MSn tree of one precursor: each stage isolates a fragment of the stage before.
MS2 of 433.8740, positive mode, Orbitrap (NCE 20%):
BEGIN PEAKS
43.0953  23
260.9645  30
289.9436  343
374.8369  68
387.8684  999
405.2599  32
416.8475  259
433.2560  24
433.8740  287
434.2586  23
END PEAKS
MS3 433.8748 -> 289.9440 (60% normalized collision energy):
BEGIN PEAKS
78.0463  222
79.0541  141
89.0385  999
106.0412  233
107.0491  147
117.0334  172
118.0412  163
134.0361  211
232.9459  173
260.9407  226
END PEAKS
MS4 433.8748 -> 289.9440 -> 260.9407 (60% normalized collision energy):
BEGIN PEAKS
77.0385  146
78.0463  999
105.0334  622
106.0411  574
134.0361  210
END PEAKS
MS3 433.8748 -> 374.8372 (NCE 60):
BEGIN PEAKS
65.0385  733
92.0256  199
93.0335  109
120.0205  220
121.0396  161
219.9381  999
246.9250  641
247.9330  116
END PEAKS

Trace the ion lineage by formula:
C9H10I2NO3+ -(H3IN)-> C9H7IO3+ -(CHO)-> C8H6IO2+
C9H10I2NO3+ -(C2H5NO)-> C7H5I2O2+
Adduct: [M+H]+
Write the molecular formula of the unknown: C9H9I2NO3
Biosynthetic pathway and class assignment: Amino acids and Peptides / Small peptides / Aminoacids
Common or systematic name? 3,5-Diiodo-L-tyrosine
Can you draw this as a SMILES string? NC(Cc1cc(I)c(O)c(I)c1)C(=O)O
